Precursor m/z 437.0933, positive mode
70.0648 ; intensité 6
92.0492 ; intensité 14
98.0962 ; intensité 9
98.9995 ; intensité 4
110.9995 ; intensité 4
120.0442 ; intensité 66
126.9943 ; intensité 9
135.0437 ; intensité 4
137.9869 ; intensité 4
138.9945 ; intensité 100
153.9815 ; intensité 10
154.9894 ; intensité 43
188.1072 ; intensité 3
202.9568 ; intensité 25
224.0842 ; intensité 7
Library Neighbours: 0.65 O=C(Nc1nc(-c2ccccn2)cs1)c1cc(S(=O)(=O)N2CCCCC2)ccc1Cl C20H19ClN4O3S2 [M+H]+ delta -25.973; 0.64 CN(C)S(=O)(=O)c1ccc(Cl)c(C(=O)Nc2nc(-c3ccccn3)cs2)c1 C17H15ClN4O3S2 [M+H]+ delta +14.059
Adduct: [M+H]+
Formula: C20H21ClN2O5S
Fragments: 202.9568 C7H4ClO3S+, 138.9945 C7H4ClO+, 120.0442 C7H6NO+
Smiles: c1c(S(=O)(=O)N2CCCCCC2)ccc(Cl)c1C(=O)Nc1ccccc1C(=O)O
Instrument: Orbitrap ID-X
Collision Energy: 60% (normalized)
